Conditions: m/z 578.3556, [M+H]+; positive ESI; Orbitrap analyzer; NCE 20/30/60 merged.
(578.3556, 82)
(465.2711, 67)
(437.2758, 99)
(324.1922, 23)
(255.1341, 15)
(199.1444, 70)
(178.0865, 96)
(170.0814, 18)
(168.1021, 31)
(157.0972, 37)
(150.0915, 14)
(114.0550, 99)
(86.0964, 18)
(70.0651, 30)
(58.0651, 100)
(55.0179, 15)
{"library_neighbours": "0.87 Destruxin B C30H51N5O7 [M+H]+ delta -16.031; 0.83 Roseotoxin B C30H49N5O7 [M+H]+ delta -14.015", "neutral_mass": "577.3475", "formula": "C29H47N5O7", "fragments": "86.0964 C5H12N+, 70.0651 C4H8N+", "name": "Destruxin A", "smiles": "C=CCC1OC(=O)CCNC(=O)C(C)N(C)C(=O)C(C(C)C)N(C)C(=O)C(C(C)CC)NC(=O)C2CCCN2C1=O", "main_family": "Clavicipitaceae"}
